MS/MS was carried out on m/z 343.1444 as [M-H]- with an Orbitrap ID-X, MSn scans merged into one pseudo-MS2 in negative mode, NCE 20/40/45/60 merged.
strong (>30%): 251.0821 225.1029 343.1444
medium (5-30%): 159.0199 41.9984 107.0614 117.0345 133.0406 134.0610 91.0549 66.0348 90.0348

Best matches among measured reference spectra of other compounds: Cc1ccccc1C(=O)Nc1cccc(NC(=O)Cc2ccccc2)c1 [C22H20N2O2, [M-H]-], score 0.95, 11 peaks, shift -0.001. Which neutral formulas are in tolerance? C14H30ClO5P (-0.8 ppm), C14H30ClFN2S2 (-1.8 ppm), C22H20N2O2 (-2.3 ppm), C15H25FN4S2 (+3.5 ppm), C15H20N8S (-4.3 ppm); 30 CHNOPSFCl formulas within 5 ppm. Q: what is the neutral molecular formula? C22H20N2O2. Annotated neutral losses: C7H8 (toluene) to 251.0821. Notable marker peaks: 41.9984 = cyanate. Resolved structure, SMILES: c1ccc(NC(=O)Cc2ccccc2)cc1C(=O)Nc1ccc(C)cc1.
